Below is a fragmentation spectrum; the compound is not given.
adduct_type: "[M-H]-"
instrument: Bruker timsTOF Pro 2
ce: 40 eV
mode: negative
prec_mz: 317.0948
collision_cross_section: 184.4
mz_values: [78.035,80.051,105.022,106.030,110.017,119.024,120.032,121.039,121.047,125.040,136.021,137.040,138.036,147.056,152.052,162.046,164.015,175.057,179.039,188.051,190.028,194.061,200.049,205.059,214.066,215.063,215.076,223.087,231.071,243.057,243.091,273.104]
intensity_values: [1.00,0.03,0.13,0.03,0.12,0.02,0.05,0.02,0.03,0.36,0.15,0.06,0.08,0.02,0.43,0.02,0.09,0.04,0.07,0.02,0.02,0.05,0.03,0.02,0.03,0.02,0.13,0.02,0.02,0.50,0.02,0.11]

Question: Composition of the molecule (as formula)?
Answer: C16H15FN2O4
Question: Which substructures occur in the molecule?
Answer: carboxylic acid; amide; methoxy; benzene ring; pyridine; aryl fluoride
Question: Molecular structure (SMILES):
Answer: COc1ccc(C(C)NC(=O)c2cccc(C(=O)O)n2)cc1F
